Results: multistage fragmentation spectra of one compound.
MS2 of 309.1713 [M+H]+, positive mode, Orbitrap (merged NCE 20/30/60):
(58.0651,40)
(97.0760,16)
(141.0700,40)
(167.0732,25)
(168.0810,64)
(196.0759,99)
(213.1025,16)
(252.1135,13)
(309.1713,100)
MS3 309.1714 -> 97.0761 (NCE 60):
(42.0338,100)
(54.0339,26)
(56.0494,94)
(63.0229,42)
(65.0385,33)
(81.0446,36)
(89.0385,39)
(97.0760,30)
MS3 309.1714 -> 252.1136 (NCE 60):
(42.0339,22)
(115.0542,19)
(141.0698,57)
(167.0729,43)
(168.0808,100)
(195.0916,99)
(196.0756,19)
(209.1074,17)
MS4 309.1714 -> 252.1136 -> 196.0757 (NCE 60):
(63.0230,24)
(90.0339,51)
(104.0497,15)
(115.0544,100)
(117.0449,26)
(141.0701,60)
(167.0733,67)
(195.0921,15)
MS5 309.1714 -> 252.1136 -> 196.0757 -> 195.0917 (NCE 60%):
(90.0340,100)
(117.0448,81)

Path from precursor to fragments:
C18H21N4O+ -(C3H7N)-> C15H14N3O+ -(C2H4N2)-> C13H10NO+
1. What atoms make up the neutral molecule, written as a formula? C18H20N4O
2. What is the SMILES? CNC(C)Cc1noc(-c2ccc(-c3ccccc3)nc2C)n1
